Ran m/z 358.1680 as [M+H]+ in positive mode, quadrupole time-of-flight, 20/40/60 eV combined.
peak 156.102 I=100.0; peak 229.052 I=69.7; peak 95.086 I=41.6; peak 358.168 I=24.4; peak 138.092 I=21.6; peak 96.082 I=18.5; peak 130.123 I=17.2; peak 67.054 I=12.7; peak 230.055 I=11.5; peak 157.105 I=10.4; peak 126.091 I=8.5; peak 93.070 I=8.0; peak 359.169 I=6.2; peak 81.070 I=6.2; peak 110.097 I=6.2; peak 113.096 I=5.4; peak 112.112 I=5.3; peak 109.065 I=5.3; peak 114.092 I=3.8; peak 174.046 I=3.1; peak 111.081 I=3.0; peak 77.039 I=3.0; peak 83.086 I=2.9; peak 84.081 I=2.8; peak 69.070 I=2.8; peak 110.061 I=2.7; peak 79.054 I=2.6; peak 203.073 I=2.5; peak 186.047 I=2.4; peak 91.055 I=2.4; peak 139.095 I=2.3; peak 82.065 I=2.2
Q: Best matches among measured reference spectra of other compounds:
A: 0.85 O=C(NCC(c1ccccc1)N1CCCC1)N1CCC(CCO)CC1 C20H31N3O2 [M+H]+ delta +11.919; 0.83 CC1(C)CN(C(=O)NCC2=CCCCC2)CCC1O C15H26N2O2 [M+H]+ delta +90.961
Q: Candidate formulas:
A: C15H21F2N5O3 (-1.5 ppm), C18H20FN5O2 (+1.7 ppm), C10H25ClFN9S (-5.3 ppm), C13H27NO10 (-7.8 ppm), C13H18F3N9 (-8.4 ppm); 53 CHNOPSFCl formulas within 10 ppm
Q: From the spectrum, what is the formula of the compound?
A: C18H20FN5O2
Q: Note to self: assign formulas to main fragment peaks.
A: 229.052 C11H6FN4O+; 156.102 C8H14NO2+; 95.086 C7H11+
Q: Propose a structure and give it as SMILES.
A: N#Cc1c(F)cccc1-n1ccc(NC(=O)N2CCC(CCO)CC2)n1
